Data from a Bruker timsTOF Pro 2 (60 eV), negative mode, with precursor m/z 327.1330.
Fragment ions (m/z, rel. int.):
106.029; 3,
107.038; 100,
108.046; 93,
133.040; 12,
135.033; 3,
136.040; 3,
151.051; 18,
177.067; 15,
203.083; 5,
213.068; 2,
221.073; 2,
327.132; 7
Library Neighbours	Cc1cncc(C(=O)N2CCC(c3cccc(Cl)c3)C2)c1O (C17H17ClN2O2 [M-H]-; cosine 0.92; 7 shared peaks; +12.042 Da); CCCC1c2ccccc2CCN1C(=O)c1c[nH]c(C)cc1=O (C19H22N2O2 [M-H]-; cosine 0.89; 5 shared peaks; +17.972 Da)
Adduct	[M-H]-
Neutral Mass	328.1399
Formula	C16H19F3N2O2
Fragments	177.067 C9H9N2O2-, 151.051 C7H7N2O2-, 133.040 C7H5N2O-, 108.046 C6H6NO-, 107.038 C6H5NO-
Smiles	Cc1cncc(C(=O)N2C3CCC2CC(CC(F)(F)F)C3)c1O
